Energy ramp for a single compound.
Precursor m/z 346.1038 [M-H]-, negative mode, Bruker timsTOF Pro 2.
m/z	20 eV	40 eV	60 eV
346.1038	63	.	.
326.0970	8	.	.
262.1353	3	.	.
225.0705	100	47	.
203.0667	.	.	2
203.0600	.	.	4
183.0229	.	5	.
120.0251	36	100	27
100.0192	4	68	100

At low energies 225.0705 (C10H13N2O2S-) dominates the spectrum; 100.0192 (C7H2N-) does so at high energies.
FRAGMENTS: 225.0705 C10H13N2O2S-; 120.0251 C7H3FN-; 100.0192 C7H2N-
FORMULA: C17H18FN3O2S
SMILES: c1(NCc2cc(C#N)ccc2F)ccc(S(=O)(=O)NC(C)C)cc1
